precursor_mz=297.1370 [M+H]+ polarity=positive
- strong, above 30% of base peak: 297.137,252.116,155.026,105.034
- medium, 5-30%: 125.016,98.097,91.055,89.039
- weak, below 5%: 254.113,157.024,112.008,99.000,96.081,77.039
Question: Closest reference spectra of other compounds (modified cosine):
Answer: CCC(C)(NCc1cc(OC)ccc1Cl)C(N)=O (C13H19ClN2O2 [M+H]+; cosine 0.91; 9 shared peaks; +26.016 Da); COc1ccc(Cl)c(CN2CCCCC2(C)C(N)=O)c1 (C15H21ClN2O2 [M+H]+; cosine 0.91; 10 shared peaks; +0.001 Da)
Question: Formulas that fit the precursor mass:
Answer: C11H22FN2O4P (-1.3 ppm), C15H21ClN2O2 (+1.9 ppm), C13H20N4O2S (-3.3 ppm), C8H17F5N4O2 (+8.6 ppm), C12H25ClN2O2S (-9.5 ppm); 29 CHNOPSFCl formulas within 10 ppm
Question: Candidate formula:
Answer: C15H21ClN2O2
Question: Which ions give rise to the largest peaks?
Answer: 252.116 C14H19ClNO+, 155.026 C8H8ClO+, 125.016 C7H6Cl+, 105.034 C7H5O+, 98.097 C6H12N+, 91.055 C7H7+, 89.039 C7H5+, 77.039 C6H5+
Question: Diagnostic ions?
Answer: 125.016 = chlorobenzyl; 91.055 = benzyl/tropylium; 77.039 = phenyl
Question: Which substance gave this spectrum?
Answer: 1-[(2-chloro-3-methoxyphenyl)methyl]-2-methylpiperidine-2-carboxamide
Question: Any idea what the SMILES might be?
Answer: COc1cccc(CN2CCCCC2(C)C(N)=O)c1Cl
Question: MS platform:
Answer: Bruker timsTOF Pro 2
Question: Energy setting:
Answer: stepped 20/40/60 eV
Question: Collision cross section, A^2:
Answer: 166.0
